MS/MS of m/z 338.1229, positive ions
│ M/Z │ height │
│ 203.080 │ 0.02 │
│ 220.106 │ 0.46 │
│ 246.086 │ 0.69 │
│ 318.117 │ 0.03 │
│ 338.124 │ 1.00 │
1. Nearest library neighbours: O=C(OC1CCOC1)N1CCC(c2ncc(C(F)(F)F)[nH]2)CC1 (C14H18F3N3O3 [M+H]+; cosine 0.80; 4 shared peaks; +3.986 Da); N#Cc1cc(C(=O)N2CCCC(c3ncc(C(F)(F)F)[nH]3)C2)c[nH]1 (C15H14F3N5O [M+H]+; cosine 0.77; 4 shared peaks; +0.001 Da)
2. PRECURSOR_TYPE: [M+H]+
3. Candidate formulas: C15H14F3N5O (+1.7 ppm), C17H15N5O3 (-5.5 ppm), C8H19F3N5O4P (+8.7 ppm); 58 CHNOPSFCl formulas within 10 ppm
4. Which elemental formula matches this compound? C15H14F3N5O
5. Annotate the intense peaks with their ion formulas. 246.086 C10H11F3N3O+; 220.106 C9H13F3N3+
6. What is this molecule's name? 5-{3-[5-(trifluoromethyl)-1H-imidazol-2-yl]piperidine-1-carbonyl}-1H-pyrrole-3-carbonitrile
7. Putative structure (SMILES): N#Cc1c[nH]c(C(=O)N2CCCC(c3ncc(C(F)(F)F)[nH]3)C2)c1
8. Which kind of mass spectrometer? Bruker timsTOF Pro 2
9. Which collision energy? 20 eV
10. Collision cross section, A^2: 178.8
